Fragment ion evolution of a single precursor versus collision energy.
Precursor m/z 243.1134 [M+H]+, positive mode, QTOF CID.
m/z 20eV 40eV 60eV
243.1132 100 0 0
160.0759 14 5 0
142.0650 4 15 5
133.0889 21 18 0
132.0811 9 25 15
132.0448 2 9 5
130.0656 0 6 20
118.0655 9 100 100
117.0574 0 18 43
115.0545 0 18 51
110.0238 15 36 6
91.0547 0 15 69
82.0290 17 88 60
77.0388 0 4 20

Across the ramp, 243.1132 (C14H15N2O2+) is the base peak at the low end and 118.0655 (C8H8N+) at the high end.
- Can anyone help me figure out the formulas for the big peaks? 160.0759 C10H10NO+, 142.0650 C10H8N+, 133.0889 C9H11N+, 132.0811 C9H10N+, 130.0656 C9H8N+, 118.0655 C8H8N+, 117.0574 C8H7N+, 115.0545 C9H7+
- Which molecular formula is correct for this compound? C14H14N2O2
- Substance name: 2-methyl-1-(3-methyl-1,2-oxazole-5-carbonyl)-2,3-dihydro-1H-indole
- Putative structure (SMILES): Cc1cc(C(=O)N2c3ccccc3CC2C)on1
